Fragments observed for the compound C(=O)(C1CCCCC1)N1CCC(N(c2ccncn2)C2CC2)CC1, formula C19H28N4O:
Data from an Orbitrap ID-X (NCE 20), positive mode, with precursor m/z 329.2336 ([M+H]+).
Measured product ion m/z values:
data <- data.frame(mass_to_charge = c(329.2334, 84.0806, 219.1606, 194.1539, 136.0868),
  abundance = c(100, 18, 4, 3, 3))
